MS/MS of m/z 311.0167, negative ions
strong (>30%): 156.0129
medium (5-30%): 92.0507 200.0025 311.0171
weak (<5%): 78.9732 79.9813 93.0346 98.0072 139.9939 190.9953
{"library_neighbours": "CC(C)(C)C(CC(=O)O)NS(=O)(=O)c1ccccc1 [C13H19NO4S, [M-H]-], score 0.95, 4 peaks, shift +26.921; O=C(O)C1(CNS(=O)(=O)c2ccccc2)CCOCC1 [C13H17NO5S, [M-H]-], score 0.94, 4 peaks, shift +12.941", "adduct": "[M-H]-", "formula": "C12H12N2O4S2", "fragments": "200.0025 C7H6NO4S-; 156.0129 C6H6NO2S-; 78.9732 HNO2S-", "smiles": "Cc1ncc(CNS(=O)(=O)c2ccc(C(=O)O)cc2)s1", "instrument": "Bruker timsTOF Pro 2", "collision_energy": "stepped 20/40/60 eV", "ccs": "166.7"}
